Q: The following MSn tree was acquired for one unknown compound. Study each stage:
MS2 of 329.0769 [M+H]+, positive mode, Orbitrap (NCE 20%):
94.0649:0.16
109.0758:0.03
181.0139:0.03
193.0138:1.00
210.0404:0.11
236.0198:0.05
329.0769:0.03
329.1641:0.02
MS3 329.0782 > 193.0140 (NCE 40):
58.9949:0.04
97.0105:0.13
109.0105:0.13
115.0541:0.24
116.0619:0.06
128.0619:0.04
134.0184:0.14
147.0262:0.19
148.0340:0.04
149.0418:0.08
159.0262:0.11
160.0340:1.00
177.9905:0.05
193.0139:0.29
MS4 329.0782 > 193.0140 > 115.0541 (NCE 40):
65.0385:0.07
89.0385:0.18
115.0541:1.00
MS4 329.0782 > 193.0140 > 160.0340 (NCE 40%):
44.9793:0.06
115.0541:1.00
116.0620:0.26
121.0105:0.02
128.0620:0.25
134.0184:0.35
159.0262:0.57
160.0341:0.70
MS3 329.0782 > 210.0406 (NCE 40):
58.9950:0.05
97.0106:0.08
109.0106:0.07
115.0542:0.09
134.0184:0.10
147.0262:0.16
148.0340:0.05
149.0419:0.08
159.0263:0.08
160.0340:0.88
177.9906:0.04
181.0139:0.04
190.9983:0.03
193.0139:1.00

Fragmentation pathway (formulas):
C17H17N2OS2+ -(C7H8N2O)-> C10H9S2+ -(HS)-> C10H8S+
C17H17N2OS2+ -(C7H5NO)-> C10H12NS2+
1. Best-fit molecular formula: C17H16N2OS2
2. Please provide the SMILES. c1(NC(=O)NCCc2ccc(-c3cccs3)s2)ccccc1
